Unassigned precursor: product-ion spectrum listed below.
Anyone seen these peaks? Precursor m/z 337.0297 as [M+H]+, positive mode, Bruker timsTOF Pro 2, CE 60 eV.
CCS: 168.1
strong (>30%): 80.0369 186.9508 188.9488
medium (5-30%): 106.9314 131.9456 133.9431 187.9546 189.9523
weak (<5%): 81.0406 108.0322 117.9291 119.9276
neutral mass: 336.0222
precursor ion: C13H14BrN4O2+
formula: C13H13BrN4O2
rdbe: 9
name: 4-bromo-1-methyl-3-{7-methyl-1H,2H,3H-pyrido[2,3-b][1,4]oxazine-1-carbonyl}-1H-pyrazole
smiles: Cc1cnc2c(c1)N(C(=O)c1nn(C)cc1Br)CCO2
